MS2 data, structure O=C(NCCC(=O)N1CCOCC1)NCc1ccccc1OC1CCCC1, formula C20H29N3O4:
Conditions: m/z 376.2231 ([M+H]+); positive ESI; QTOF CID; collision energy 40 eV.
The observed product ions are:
peak,Peak m/z,norm. int.
1,77.039,4
2,79.054,3
3,88.076,27
4,107.049,100
5,114.055,4
6,121.065,2
7,130.086,2
8,142.087,45
9,159.113,24
10,175.112,5
11,185.093,16
